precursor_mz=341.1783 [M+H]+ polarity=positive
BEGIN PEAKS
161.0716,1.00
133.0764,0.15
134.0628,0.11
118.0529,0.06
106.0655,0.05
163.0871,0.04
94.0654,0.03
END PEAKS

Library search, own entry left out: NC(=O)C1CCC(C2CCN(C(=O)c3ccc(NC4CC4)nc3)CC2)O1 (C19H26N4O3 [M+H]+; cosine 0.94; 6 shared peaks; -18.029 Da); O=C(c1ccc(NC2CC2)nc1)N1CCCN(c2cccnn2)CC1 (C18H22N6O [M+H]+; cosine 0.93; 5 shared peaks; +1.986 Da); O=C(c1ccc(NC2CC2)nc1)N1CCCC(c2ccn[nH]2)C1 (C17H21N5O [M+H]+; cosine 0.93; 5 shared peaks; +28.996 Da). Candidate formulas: C19H21FN4O (+3.2 ppm), C11H25FN6O3S (+5.1 ppm), C14H28O9 (-6.8 ppm), C16H27F3O2S (+7.8 ppm); 41 CHNOPSFCl formulas within 10 ppm. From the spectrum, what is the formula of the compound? C19H21FN4O. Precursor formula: C19H22FN4O+. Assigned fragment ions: 163.0871 C9H11N2O+; 161.0716 C9H9N2O+; 133.0764 C8H9N2+; 118.0529 C7H6N2+. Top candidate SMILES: O=C(Nc1c(F)cccc1N1CCCC1)c1ccc(NC2CC2)nc1. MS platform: Bruker timsTOF Pro 2. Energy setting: 40 eV. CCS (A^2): 183.6.
